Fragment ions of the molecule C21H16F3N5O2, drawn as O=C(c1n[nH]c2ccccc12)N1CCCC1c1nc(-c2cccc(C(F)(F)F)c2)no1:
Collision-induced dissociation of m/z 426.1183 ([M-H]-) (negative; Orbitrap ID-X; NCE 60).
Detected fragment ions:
strong (>30%): 212.0829 [C12H10N3O-] 117.0455 [C7H5N2-]
medium (5-30%): 184.0878 [C11H10N3-] 142.0407 [C8H4N3-] 41.9980 [CNO-]
weak (<5%): 184.0516 [C10H6N3O-] 144.0327 116.0265
